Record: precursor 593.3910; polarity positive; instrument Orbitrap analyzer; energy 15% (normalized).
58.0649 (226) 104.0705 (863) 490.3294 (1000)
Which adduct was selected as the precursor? [M+H]+. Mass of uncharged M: 592.3836. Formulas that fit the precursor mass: C31H52N4O7 (+0.2 ppm), C39H54ClFO (-1.7 ppm), C28H53FN4O8 (-1.7 ppm), C33H62Cl2O2S (-1.7 ppm), C28H52N10S2 (+3.3 ppm); 97 CHNOPSFCl formulas within 5 ppm. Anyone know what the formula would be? C31H52N4O7. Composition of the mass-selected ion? C31H53N4O7+. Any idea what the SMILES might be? CN(C)CC(=O)OC(c1ccc([N+](=O)[O-])cc1)C(COC(=O)CN(C)C)NC(=O)CCCCCCCCCCCCC.
